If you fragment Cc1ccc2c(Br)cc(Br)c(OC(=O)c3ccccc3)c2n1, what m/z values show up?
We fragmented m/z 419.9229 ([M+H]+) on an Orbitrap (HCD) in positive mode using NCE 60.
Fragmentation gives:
strong (>30%): 95.0490 [C6H7O+] 105.0334 [C7H5O+]
medium (5-30%): 77.0385 [C6H5+]
weak (<5%): 51.0229 53.0385
